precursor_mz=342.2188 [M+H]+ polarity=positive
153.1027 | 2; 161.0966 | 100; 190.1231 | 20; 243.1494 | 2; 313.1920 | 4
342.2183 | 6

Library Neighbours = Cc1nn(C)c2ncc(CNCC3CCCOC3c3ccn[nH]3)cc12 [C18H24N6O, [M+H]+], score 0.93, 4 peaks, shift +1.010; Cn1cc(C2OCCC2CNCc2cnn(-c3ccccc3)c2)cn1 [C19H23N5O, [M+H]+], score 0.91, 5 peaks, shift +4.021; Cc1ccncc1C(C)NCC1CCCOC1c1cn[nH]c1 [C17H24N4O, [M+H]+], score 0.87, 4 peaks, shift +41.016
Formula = C20H27N3O2
Smiles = c1(C2OCCC2CNCc2cccc3c2OC(C)(C)C3)cnn(C)c1
Instrument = Bruker timsTOF Pro 2
Collision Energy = 20 eV
Ccs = 183.3
